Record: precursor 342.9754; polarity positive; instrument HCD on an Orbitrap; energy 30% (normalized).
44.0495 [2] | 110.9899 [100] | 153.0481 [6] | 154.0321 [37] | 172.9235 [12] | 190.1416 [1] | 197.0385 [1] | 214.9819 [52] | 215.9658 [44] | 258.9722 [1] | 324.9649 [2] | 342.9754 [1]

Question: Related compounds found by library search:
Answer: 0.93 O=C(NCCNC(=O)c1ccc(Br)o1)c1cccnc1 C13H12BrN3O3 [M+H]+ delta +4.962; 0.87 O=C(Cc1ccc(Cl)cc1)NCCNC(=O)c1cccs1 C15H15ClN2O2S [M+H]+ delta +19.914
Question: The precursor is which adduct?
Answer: [M+H]+
Question: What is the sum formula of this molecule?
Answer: C12H11BrN2O3S
Question: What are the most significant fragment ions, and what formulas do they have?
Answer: 215.9658 C7H7BrNO2+; 214.9819 C7H8BrN2O+; 172.9235 C5H2BrO2+; 154.0321 C7H8NOS+; 110.9899 C5H3OS+
Question: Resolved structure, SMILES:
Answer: c1ccc(C(=O)NCCNC(=O)c2ccc(Br)o2)s1
